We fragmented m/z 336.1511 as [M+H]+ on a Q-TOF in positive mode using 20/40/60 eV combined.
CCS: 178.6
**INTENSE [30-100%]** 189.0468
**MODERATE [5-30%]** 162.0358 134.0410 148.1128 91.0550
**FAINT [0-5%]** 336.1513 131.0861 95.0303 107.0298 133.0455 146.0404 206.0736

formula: C20H18FN3O
smiles: O=C(NC1CC1Cc1ccccc1)c1c[nH]nc1-c1ccc(F)cc1
